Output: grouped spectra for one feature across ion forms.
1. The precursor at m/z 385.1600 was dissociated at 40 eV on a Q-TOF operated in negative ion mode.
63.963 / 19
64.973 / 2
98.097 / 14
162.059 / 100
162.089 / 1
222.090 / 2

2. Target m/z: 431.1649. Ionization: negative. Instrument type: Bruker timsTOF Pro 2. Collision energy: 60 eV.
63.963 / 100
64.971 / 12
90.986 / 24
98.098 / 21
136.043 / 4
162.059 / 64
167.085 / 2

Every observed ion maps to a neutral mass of 386.1673 from 385.1600 as [M-H]-, 386.1667 from 431.1649 as [M+HCOO]-.
State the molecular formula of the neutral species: C21H26N2O3S
Interpreted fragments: from the [M+HCOO]- precursor, 162.059 C6H12NO2S-; 98.098 C6H12N-; 90.986 C2H3O2S-; 64.971 HO2S-; 63.963 O2S-
Write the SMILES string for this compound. Cc1cc(CNC(=O)N2CCS(=O)(=O)CC(C)C2)ccc1-c1ccccc1
Record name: 6-methyl-N-({2-methyl-[1,1'-biphenyl]-4-yl}methyl)-1,1-dioxo-1lambda6,4-thiazepane-4-carboxamide
